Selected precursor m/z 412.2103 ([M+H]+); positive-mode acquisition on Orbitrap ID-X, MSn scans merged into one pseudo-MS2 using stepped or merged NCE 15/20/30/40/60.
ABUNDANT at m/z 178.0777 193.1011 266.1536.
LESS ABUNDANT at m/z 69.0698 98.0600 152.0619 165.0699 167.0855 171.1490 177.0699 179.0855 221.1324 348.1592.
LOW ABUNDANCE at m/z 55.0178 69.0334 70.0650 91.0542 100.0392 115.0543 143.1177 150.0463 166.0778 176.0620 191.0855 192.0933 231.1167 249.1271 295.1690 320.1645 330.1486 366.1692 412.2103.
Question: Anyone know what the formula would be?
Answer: C24H29NO5
Question: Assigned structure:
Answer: CCOC(=O)C(C)CC(Cc1ccc(-c2ccccc2)cc1)NC(=O)CCC(=O)O
Question: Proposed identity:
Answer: Sacubitril
